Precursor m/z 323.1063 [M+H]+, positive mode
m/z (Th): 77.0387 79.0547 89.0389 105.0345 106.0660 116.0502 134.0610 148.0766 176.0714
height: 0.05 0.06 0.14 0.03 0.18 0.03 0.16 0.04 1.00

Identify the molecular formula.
C15H18N2O4S
Ring/double-bond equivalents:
8
What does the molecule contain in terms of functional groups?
carboxylic acid, amide, thioether, benzene ring
Elucidated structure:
CC(=O)NCc1ccc(C(=O)NC2(C(=O)O)CCSC2)cc1
Which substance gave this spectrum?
3-[4-(acetamidomethyl)benzamido]thiolane-3-carboxylic acid
Which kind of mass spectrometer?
Bruker timsTOF Pro 2
Which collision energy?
stepped 20/40/60 eV
Collision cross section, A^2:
178.3
